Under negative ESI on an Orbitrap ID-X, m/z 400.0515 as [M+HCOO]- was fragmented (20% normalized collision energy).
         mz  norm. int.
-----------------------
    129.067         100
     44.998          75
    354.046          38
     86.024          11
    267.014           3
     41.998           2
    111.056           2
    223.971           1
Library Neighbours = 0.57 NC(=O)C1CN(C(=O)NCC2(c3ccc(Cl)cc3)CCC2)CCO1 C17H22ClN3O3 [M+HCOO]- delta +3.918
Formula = C14H18BrN3O3
Fragments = 354.046 C14H17BrN3O3-, 129.067 C5H9N2O2-, 86.024 C3H4NO2-
Neutral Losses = CH2O2 (formic acid from the adduct) to 354.046
Diagnostic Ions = 41.998 = cyanate
Smiles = C1CN(C(=O)NC(C)c2ccc(Br)cc2)CC(C(N)=O)O1
